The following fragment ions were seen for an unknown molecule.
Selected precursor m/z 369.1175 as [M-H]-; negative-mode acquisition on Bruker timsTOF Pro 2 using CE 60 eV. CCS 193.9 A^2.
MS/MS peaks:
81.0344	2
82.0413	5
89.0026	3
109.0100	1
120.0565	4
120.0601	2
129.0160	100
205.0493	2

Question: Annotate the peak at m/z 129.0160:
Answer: C6H3F2O-
Question: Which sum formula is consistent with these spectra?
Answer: C19H16F2N4O2
Question: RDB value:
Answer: 13
Question: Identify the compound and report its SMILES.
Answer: O=C(NC1CCc2ncnn2C1)c1ccc(Oc2ccc(F)c(F)c2)cc1
